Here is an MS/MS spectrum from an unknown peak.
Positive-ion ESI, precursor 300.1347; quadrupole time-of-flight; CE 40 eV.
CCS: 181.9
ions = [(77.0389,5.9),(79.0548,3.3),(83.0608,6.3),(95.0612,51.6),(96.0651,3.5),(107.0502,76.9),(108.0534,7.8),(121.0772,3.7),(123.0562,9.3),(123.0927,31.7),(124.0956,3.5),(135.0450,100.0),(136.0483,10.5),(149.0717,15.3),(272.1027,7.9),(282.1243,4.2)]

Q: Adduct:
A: [M+H]+
Q: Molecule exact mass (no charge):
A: 299.1270
Q: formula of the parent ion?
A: C16H18N3O3+
Q: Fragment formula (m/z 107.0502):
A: C7H7O+
Q: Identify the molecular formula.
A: C16H17N3O3
Q: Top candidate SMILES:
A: Cn1nc(C2CC2)cc1C(=O)NCc1ccc(C(=O)O)cc1
